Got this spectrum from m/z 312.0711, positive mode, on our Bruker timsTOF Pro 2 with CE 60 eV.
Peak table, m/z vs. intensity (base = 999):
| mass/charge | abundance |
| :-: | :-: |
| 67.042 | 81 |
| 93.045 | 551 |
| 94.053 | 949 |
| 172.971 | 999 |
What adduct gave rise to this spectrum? [M+H]+
Molecular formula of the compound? C13H18BrN3O
Give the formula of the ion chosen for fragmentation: C13H19BrN3O+
Fragmentation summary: 172.971 C5H6BrN2+; 94.053 C5H6N2+; 93.045 C5H5N2+; 67.042 C4H5N+
Q: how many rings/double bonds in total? 6
Inferred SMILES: CC1(C)CCCC1NC(=O)Nc1ccncc1Br
